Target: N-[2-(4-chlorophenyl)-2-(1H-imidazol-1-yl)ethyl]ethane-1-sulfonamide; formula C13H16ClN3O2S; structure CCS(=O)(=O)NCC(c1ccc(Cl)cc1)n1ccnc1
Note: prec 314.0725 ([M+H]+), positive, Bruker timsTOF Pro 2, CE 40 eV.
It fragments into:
| mz | RA | ion |
| :--- | :--- | :--- |
| 117.0577 | 100 | C8H7N+ |
| 154.0421 | 90 | C8H9ClN+ |
| 119.0735 | 58 | C8H9N+ |
| 69.0456 | 39 | C3H5N2+ |
| 118.0651 | 35 | C8H8N+ |
| 152.0267 | 33 | C8H7ClN+ |
| 153.0338 | 31 |  |
| 147.1050 | 7 |  |
CCS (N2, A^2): 171.2
